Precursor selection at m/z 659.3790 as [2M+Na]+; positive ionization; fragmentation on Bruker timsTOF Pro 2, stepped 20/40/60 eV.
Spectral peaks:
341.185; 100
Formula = C18H26N2O3
Smiles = COc1ccc(C(NC(=O)NCC2CCCOC2)C2CC2)cc1
